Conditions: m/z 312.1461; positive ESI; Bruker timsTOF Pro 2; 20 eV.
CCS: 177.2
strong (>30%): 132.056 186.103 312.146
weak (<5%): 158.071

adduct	[M+H]+
formula	C16H17N5O2
precursor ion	C16H18N5O2+
fragments	186.103 C11H12N3+, 132.056 C7H6N3+
groups	amide; nitrile; pyridine; piperidine
smiles	Cc1cc(C(=O)NC2CCN(c3ccc(C#N)cn3)CC2)no1
name	N-[1-(5-cyanopyridin-2-yl)piperidin-4-yl]-5-methyl-1,2-oxazole-3-carboxamide
